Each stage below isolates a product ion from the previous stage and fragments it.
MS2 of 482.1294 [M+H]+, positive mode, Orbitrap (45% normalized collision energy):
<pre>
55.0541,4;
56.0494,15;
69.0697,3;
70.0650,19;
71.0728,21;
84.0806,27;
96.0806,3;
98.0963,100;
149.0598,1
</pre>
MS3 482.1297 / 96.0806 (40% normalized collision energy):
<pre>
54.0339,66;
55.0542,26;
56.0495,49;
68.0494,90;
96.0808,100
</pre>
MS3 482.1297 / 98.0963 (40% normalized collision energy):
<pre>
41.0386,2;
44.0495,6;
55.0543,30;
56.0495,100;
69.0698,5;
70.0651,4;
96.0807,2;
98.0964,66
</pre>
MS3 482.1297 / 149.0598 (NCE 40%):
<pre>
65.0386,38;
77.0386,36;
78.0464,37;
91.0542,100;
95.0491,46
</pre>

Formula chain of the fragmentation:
C25H25ClN3O3S+, minus C19H15ClN2O3S gives C6H10N+
C25H25ClN3O3S+, minus C19H13ClN2O3S gives C6H12N+
C25H25ClN3O3S+, minus C16H16ClN3OS gives C9H9O2+
Q: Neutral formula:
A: C25H24ClN3O3S
Q: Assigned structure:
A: COc1cc(-n2cnc3cc(-c4ccc(Cl)cc4)sc3c2=O)ccc1OCCN1CCCC1
